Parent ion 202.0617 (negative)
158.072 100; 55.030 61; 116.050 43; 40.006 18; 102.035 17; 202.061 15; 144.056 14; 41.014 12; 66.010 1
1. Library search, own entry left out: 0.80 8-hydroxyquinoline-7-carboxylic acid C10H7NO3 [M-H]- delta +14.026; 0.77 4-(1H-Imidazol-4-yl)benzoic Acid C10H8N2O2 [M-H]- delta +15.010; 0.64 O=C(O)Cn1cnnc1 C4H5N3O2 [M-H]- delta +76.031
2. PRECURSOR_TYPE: [M-H]-
3. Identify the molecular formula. C10H9N3O2
4. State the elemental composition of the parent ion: C10H8N3O2-
5. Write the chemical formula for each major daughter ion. 158.072 C9H8N3-, 144.056 C8H6N3-
6. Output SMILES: C(C(=O)O)n1cnc(-c2ccccc2)n1
7. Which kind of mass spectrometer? Orbitrap ID-X, MSn scans merged into one pseudo-MS2
8. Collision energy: NCE 15/20/40/60 merged
